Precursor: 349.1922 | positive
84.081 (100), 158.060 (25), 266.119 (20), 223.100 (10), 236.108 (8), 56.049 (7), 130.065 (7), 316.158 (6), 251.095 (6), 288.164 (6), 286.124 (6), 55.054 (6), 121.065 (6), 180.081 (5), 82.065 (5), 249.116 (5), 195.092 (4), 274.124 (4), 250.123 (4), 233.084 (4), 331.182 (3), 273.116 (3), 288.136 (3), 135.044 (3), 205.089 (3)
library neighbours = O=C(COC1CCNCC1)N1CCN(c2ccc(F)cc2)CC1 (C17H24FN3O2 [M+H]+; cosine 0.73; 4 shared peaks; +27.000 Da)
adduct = [M+H]+
formula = C22H24N2O2
precursor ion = C22H25N2O2+
fragments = 266.119 C17H16NO2+; 158.060 C10H8NO+; 84.081 C5H10N+
smiles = COc1ccc(-c2cc(C(O)C3CCCCN3)c3ccccc3n2)cc1
instrument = Orbitrap ID-X
collision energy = NCE 60
